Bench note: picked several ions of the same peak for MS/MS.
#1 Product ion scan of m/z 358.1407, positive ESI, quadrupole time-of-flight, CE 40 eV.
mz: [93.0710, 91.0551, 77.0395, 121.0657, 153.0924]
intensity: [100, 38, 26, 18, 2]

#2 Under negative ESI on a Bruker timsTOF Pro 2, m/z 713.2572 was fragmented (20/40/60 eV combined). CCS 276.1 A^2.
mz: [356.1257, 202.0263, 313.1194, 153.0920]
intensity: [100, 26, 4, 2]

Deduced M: 357.1334 from 358.1407 as [M+H]+, 357.1322 from 713.2572 as [2M-H]-.
Formula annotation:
C18H19N3O5
Annotate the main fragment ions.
from the [2M-H]- precursor, 356.1257 C18H18N3O5-, 202.0263 C9H4N3O3-
Annotated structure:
c1c(NC(=O)C2(C(=O)OC)CC3(CCC3)C2)cccc1-c1noc(=O)[nH]1
Exam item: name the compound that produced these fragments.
methyl 2-{[3-(5-oxo-4,5-dihydro-1,2,4-oxadiazol-3-yl)phenyl]carbamoyl}spiro[3.3]heptane-2-carboxylate
